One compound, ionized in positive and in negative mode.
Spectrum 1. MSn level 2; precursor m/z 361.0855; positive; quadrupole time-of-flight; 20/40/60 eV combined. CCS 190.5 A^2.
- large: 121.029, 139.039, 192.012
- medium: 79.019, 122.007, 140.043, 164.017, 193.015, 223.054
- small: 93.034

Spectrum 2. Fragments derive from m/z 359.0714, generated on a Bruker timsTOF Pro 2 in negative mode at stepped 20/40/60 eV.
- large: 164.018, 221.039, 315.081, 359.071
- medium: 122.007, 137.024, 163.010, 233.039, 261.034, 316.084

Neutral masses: 360.0782 from 361.0855 as [M+H]+, 360.0787 from 359.0714 as [M-H]-.
Question: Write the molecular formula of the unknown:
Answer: C17H16N2O5S
Question: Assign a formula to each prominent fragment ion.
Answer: from the [M-H]- precursor, 315.081 C16H15N2O3S-, 221.039 C10H9N2O2S-, 164.018 C8H6NOS-, 163.010 C8H5NOS-, 122.007 C6H4NS-
Question: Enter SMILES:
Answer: Cc1oc(CN(C)C(=O)c2ccc3c(c2)NC(=O)CS3)cc1C(=O)O
